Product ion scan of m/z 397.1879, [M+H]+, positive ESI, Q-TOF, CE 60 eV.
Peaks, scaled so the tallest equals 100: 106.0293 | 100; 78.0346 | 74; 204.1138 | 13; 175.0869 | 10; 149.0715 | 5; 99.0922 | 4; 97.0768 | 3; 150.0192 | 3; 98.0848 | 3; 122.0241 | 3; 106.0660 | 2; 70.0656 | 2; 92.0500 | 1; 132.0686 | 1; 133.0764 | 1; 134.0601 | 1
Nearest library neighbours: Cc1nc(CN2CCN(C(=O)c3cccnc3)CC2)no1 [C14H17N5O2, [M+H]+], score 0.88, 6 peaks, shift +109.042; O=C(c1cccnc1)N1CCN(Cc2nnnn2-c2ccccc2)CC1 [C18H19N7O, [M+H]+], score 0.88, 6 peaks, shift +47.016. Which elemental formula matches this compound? C21H24N4O4. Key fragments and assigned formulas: 204.1138 C11H14N3O+; 175.0869 C10H11N2O+; 149.0715 C8H9N2O+; 106.0293 C6H4NO+; 78.0346 C5H4N+. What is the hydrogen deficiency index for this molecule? 12. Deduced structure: CCc1ccccc1NC(=O)CN1CCN(C(=O)c2ccc(C(=O)O)nc2)CC1.
